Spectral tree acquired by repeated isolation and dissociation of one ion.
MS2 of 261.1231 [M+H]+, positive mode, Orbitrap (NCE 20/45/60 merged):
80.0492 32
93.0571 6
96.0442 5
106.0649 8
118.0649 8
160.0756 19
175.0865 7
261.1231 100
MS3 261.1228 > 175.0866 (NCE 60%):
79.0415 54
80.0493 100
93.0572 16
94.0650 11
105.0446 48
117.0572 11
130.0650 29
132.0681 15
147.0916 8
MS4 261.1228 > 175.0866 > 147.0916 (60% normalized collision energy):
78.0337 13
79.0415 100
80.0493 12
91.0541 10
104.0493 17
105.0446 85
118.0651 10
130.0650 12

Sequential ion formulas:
C14H17N2O3+ -(C4H6O2)-> C10H11N2O+ -(CO)-> C9H11N2+
Formula	C14H16N2O3
Smiles	C1CC1N1C(=O)CCC(C(=O)O)C1c1ccncc1
